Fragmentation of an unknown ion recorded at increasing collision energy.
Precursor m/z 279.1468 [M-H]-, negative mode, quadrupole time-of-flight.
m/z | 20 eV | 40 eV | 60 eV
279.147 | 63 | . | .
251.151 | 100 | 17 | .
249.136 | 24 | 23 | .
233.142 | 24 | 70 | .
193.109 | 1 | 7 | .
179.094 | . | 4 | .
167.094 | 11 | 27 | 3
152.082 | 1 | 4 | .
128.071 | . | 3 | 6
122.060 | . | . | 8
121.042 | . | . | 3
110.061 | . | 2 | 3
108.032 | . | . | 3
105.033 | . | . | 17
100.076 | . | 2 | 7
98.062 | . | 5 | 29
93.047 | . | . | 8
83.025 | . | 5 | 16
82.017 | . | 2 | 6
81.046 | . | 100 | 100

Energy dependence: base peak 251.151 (C12H19N4O2-) at low CE -> 81.046 (C4H5N2-) at high CE.
Q: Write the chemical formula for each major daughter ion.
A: 251.151 C12H19N4O2-, 249.136 C12H17N4O2-, 233.142 C12H17N4O-, 167.094 C7H11N4O-, 105.033 C7H5O-, 98.062 C5H8NO-, 83.025 C3H3N2O-, 81.046 C4H5N2-
Q: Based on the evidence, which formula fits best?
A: C13H20N4O3
Q: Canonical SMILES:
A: C1(O)CCCCN(CC(=O)NCc2ccnn2C)C1=O
